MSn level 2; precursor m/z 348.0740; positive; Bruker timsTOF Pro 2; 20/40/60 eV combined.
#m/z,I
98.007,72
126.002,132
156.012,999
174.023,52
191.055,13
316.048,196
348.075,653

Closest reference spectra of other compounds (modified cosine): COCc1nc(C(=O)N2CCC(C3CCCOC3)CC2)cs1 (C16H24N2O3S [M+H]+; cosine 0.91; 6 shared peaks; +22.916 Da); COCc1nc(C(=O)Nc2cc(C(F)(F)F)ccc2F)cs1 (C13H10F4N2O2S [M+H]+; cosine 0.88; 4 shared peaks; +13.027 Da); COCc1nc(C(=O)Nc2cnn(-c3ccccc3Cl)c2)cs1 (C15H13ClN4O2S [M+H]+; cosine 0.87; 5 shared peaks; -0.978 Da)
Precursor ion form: [M+H]+
Identify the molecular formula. C12H12F3N5O2S
Give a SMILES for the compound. COCc1nc(C(=O)N2CCn3c(nnc3C(F)(F)F)C2)cs1
